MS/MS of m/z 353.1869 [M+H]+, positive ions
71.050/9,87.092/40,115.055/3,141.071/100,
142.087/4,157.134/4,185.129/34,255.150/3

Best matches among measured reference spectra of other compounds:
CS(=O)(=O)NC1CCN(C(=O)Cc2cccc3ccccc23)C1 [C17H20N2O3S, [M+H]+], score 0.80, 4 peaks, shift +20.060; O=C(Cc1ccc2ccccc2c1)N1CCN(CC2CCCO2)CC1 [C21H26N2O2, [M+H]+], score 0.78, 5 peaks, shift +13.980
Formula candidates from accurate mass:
C15H30Cl2N4O (-0.1 ppm), C18H25FN2O4 (-0.6 ppm), C21H24N2O3 (+2.6 ppm), C15H26F2N2O5 (-3.8 ppm); 47 CHNOPSFCl formulas within 10 ppm
Which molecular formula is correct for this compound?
C21H24N2O3
In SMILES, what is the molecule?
O=C(Cc1cccc2ccccc12)N1CCN(C(=O)C2CCCO2)CC1
Which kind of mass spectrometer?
Bruker timsTOF Pro 2
Which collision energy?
40 eV
Collision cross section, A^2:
182.2
